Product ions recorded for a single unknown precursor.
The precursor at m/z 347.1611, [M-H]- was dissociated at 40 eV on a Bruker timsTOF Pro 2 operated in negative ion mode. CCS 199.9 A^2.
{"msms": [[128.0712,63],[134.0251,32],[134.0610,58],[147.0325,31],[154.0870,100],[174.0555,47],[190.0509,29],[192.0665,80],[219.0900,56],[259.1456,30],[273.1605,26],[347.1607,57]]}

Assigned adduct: [M-H]-. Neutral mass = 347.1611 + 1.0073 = 348.1684 Da.
54 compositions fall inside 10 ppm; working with C18H24N2O5 (-0.4 ppm; RDBE 8).
Explained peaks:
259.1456 C15H19N2O2-, loss of C3H4O3
219.0900 C12H13NO3-, loss of C6H10NO2
192.0665 C10H10NO3-, loss of C8H13NO2
174.0555 C10H8NO2-, loss of C8H15NO3
154.0870 C8H12NO2-, loss of C10H11NO3
147.0325 C8H5NO2-, loss of C10H18NO3
134.0610 C8H8NO-, loss of C10H15NO4
134.0251 C7H4NO2-, loss of C11H19NO3
128.0712 C6H10NO2-, loss of C12H13NO3
Structural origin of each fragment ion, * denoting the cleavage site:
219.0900 *C(C)C(=O)Nc1ccc2c(c1)OCCCO2
192.0665 *C(=O)Nc1ccc2c(c1)OCCCO2
154.0870 *C(C)N1CCC(C(=O)O)CC1
128.0712 *N1CCC(C(=O)O)CC1
These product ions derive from CC(C(=O)Nc1ccc2c(c1)OCCCO2)N1CCC(C(=O)O)CC1, molecular formula C18H24N2O5.
